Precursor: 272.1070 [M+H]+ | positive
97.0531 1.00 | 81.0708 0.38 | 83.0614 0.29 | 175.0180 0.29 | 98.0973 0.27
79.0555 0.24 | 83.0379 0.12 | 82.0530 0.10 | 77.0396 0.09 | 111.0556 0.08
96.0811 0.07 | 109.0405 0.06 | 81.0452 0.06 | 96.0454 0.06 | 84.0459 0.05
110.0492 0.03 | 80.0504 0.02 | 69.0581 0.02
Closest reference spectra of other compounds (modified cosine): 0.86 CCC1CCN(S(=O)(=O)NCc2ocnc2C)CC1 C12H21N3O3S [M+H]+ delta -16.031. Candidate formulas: C11H17N3O3S (+2.4 ppm), C6H12F3N7O2 (-2.7 ppm), C10H19ClFNO4 (+3.9 ppm), C14H13F4N (+4.8 ppm), C13H18ClNO3 (+8.1 ppm); 27 CHNOPSFCl formulas within 10 ppm. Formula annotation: C11H17N3O3S. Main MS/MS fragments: 97.0531 C5H7NO+; 83.0614 C4H7N2+; 81.0708 C6H9+. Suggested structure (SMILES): Cc1ncoc1CNS(=O)(=O)N1CC2CCC1C2. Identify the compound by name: N-[(4-methyl-1,3-oxazol-5-yl)methyl]-2-azabicyclo[2.2.1]heptane-2-sulfonamide. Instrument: Bruker timsTOF Pro 2. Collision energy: 60 eV. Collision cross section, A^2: 161.7.
